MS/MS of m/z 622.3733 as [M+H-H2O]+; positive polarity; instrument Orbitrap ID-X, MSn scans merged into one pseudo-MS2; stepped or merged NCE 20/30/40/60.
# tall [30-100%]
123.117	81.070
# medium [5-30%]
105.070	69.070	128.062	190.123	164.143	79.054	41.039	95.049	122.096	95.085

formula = C37H53NO8
precursor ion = C37H52NO7+
class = Milbemycins
name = Moxidectin
smiles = CON=C1CC2(CC3CC(CC=C(C)CC(C)C=CC=C4COC5C(O)C(C)=CC(C(=O)O3)C45O)O2)OC(C(C)=CC(C)C)C1C
